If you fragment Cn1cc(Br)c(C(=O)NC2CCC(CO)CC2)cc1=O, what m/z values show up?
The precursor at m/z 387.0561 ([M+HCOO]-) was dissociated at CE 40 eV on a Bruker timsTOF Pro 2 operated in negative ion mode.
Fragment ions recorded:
78.9181 | 100 "Br-"; 154.0858 | 15 "C8H12NO2-"; 185.9551 | 71 "C6H5BrNO-"; 238.0621 | 16
CCS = 239.3
